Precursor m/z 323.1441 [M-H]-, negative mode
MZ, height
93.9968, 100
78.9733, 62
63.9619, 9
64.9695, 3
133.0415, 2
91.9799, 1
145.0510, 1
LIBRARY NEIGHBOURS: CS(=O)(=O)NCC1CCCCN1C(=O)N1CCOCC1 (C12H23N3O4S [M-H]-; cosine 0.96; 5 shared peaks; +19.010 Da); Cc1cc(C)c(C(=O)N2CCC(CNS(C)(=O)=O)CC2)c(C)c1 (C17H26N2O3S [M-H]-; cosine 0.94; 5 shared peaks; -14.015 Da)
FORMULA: C16H24N2O3S
PRECURSOR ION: C16H23N2O3S-
SMILES: Cc1ccc(C(=O)N2CCCCC2CNS(C)(=O)=O)c(C)c1
NAME: N-{[1-(2,4-dimethylbenzoyl)piperidin-2-yl]methyl}methanesulfonamide
INSTRUMENT: Bruker timsTOF Pro 2
COLLISION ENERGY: 60 eV
CCS: 181.6
